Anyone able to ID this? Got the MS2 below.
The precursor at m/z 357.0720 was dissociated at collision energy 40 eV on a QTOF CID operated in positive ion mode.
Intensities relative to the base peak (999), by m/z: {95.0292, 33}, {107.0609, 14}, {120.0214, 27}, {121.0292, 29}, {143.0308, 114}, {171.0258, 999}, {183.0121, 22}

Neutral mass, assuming [M+H]+: 357.0720 - 1.0073 = 356.0647 Da.
Of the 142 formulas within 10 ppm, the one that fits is C15H14F2N2O4S (+1.4 ppm, RDBE 9).
Assigned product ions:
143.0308 C7H5F2O+, loss of C8H10N2O3S
95.0292 C6H4F+, loss of C9H11FN2O4S
Which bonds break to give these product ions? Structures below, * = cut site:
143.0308 *c1cccc(OC(F)F)c1
The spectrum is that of 3-(difluoromethoxy)-N-(4-methanesulfonamidophenyl)benzamide, C15H14F2N2O4S, SMILES CS(=O)(=O)Nc1ccc(NC(=O)c2cccc(OC(F)F)c2)cc1.
